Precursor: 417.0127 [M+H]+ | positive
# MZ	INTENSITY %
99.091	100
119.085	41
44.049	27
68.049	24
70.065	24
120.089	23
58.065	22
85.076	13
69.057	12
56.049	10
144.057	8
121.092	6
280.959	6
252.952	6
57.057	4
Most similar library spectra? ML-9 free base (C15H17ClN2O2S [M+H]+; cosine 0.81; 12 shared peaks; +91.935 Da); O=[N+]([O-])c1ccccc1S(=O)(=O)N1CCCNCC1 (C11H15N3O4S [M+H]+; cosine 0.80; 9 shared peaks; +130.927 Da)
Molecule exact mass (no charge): 416.0055
From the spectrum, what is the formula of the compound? C15H17IN2O2S
Compound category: Naphthalene sulfonic acids and derivatives
Which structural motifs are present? secondary amine, sulfonamide, benzene ring
Structure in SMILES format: O=S(=O)(c1cccc2c(I)cccc12)N1CCCNCC1
Which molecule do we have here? ML-7
Instrument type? Orbitrap ID-X
CE: NCE 45%
